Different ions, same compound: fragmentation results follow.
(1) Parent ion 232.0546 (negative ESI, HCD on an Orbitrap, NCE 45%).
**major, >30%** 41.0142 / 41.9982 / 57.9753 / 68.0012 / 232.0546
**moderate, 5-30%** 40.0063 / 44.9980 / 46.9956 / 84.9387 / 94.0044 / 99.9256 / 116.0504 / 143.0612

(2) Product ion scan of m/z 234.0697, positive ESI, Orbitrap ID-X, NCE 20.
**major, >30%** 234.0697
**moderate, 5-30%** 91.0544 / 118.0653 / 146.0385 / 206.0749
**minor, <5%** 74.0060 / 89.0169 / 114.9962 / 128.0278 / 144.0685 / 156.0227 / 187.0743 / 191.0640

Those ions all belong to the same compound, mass 233.0619 from 232.0546 as [M-H]-, 233.0624 from 234.0697 as [M+H]+.
1. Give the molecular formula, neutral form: C11H11N3OS
2. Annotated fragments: from the [M+H]+ precursor, 206.0749 C10H12N3S+, 156.0227 C5H6N3OS+, 91.0544 C7H7+
3. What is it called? 6-Benzyl-3-(methylsulfanyl)-1,2,4-triazin-5(2H)-one
4. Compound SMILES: CSc1nc(=O)c(Cc2ccccc2)n[nH]1
